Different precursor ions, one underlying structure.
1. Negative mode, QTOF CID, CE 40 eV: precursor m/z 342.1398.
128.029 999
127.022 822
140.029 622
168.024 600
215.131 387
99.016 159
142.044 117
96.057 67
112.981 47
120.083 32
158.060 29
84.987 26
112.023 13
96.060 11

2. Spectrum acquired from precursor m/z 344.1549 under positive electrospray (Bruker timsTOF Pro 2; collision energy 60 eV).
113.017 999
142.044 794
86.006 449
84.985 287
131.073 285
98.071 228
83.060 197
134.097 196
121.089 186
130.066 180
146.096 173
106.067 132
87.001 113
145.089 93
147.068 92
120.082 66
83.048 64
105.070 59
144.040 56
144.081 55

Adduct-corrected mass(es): 343.1471 from 342.1398 as [M-H]-, 343.1476 from 344.1549 as [M+H]+.
Formula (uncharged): C17H21N5OS
Top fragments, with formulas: from the [M-H]- precursor, 168.024 C6H6N3OS-; 142.044 C5H8N3S-; 140.029 C5H6N3S-; 128.029 C4H6N3S-; 96.057 C4H6N3-
Best-matching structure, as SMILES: C(Sc1nnc(CC)[nH]1)C(=O)N(CCC#N)c1ccc(C)c(C)c1
Which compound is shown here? N-(2-cyanoethyl)-N-(3,4-dimethylphenyl)-2-[(5-ethyl-4H-1,2,4-triazol-3-yl)sulfanyl]acetamide
